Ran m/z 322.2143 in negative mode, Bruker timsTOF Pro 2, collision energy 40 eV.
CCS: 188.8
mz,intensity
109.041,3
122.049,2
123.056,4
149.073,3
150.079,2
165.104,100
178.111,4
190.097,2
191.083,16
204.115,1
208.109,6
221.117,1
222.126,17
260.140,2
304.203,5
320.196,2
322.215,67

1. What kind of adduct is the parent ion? [M-H]-
2. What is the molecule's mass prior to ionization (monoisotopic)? 323.2209
3. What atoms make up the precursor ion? C17H28N3O3-
4. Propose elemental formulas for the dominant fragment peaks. 222.126 C11H16N3O2-; 191.083 C10H11N2O2-; 165.104 C9H13N2O-
5. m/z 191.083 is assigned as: C10H11N2O2-
6. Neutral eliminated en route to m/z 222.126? C6H12O
7. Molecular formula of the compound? C17H29N3O3
8. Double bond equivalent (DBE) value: 5
9. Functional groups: amide; alcohol; pyrimidine
10. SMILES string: c1(C)nc(C(C)(C)C)[nH]c(=O)c1C(=O)NCC(O)C(CC)CC
